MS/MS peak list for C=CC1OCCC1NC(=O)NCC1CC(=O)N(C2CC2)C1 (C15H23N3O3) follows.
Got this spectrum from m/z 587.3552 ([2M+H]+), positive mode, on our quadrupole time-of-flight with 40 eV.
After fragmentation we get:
strong (>30%): 155.118 [C8H15N2O+] 181.097 [C9H13N2O2+] 294.182 [C15H24N3O3+]
medium (5-30%): 72.080 [C4H10N+] 114.091 [C6H12NO+]
weak (<5%): 96.081 [C6H10N+] 97.065 [C6H9O+] 264.171 [C14H22N3O2+]
